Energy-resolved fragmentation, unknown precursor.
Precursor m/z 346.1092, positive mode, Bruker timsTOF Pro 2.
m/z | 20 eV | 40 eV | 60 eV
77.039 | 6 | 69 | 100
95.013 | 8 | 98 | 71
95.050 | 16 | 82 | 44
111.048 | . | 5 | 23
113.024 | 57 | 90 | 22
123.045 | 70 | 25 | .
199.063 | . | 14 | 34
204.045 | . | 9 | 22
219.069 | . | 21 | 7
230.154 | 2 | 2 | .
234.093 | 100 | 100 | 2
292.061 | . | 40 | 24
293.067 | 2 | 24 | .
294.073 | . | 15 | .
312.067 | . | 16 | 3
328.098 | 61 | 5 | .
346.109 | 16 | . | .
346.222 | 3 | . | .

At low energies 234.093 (C13H13FNO2+) dominates the spectrum; 77.039 (C6H5+) does so at high energies.
Adduct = [M+H]+
Fragments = 328.098 C18H15FNO4+, 312.067 C17H11FNO4+, 293.067 C17H11NO4+, 292.061 C17H10NO4+, 234.093 C13H13FNO2+, 219.069 C12H10FNO2+, 204.045 C14H6NO+, 199.063 C12H9NO2+
Formula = C18H16FNO5
Smiles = COc1ccccc1Oc1ccc(NC(=O)C2(C(=O)O)CC2)cc1F
